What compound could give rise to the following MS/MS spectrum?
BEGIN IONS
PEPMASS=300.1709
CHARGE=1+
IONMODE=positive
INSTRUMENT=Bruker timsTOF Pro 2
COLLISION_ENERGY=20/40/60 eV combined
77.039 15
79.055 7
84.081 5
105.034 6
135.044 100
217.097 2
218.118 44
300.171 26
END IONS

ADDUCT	[M+H]+
NEUTRAL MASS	299.1634
PRECURSOR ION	C17H22N3O2+
FRAGMENTS	218.118 C13H16NO2+; 135.044 C8H7O2+; 105.034 C7H5O+; 84.081 C5H10N+; 79.055 C6H7+; 77.039 C6H5+
DIAGNOSTIC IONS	84.081 = tetrahydropyridinium (piperidine type), 77.039 = phenyl
FORMULA	C17H21N3O2
RDBE	9
GROUPS	tertiary amine; benzene ring; piperidine; pyrazole
NAME	1-[(1,3-dioxaindan-4-yl)methyl]-3-(4-methyl-1H-pyrazol-1-yl)piperidine
SMILES	N1(Cc2cccc3c2OCO3)CCCC(n2cc(C)cn2)C1
